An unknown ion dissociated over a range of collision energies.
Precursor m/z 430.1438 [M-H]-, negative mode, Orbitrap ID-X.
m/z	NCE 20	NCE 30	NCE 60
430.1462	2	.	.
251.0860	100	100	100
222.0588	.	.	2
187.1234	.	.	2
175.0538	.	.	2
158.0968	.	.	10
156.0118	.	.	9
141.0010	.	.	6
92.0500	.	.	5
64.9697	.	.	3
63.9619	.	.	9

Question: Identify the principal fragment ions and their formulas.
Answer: 251.0860 C12H15N2O2S-
Question: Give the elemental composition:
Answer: C21H25N3O5S
Question: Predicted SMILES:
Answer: O=S(=O)(NC1CC2CC1CN2C(=O)Nc1cc(OC)cc(OC)c1)c1ccccc1
